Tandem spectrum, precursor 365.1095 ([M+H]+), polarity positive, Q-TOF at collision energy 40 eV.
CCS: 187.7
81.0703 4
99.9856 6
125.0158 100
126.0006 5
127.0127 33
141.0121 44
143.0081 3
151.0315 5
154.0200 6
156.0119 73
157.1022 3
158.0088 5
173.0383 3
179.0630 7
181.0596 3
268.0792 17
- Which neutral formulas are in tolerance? C18H21ClN2O2S (+2.7 ppm), C13H27ClFO4PS (-4.9 ppm), C11H15F3N8OS (-5.3 ppm); 131 CHNOPSFCl formulas within 10 ppm
- Determine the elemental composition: C18H21ClN2O2S
- Which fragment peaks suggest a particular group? 125.0158 = chlorobenzyl
- Compound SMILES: COCc1nc(C(=O)NCC2(c3ccc(Cl)cc3)CCCC2)cs1
